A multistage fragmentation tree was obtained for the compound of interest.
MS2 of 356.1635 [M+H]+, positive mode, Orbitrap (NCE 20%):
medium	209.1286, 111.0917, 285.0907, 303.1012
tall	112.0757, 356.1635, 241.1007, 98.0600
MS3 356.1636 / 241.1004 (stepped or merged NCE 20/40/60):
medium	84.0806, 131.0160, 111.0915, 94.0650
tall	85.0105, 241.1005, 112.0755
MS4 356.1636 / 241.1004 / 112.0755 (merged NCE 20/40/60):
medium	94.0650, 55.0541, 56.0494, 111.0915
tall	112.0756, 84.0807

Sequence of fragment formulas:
C16H26N3O4S+, minus C5H9NO2 gives C11H17N2O2S+, minus C5H7NOS gives C6H10NO+
- From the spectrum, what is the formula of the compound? C16H25N3O4S
- Compound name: rac-(2R,4R)-4-[1-(pyrrolidine-1-carbonyl)piperidine-4-amido]thiolane-2-carboxylic acid
- Please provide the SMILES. O=C(NC1CSC(C(=O)O)C1)C1CCN(C(=O)N2CCCC2)CC1
